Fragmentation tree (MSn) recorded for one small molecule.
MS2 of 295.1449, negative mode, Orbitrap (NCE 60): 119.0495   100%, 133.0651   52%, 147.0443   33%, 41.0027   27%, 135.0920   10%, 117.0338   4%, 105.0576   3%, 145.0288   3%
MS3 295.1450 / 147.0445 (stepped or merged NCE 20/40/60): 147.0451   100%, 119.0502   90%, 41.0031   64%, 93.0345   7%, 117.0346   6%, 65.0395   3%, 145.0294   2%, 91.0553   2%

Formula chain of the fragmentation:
C18H19N2O2-, minus C9H12N2 gives C9H7O2-
Question: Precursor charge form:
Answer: [M-H]-
Question: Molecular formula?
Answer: C18H20N2O2
Question: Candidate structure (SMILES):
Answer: CNCc1cccc(NC(=O)C2COc3ccccc3C2)c1
